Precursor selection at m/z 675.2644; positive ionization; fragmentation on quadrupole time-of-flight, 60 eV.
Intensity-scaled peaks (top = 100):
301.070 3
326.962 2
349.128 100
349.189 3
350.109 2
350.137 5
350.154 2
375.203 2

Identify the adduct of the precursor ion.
[2M+Na]+
MolecularFormula:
C17H18N4O3
Formula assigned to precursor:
C34H36N8NaO6+
Annotated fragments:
349.128 C17H18N4NaO3+; 301.070 C15H10N4NaO2+
SMILES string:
Cc1cc(C(=O)Nc2cccc(OCCn3cncn3)c2)c(C)o1
